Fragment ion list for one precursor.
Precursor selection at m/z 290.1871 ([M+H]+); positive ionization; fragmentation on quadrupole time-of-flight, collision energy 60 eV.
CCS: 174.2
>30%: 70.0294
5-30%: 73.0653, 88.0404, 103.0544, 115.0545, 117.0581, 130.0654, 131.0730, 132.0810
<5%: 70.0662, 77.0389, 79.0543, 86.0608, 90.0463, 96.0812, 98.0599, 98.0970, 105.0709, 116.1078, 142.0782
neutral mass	289.1790
precursor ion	C16H24N3O2+
fragments	132.0810 C9H10N+; 130.0654 C9H8N+; 117.0581 C8H7N+; 115.0545 C9H7+; 103.0544 C8H7+; 88.0404 C3H6NO2+; 73.0653 C4H9O+; 70.0294 C3H4NO+
formula	C16H23N3O2
rdbe	7
groups	primary amine, urea, benzene ring, morpholine
smiles	CC1(C)CN(C(=O)NC2Cc3ccccc3C2N)CCO1
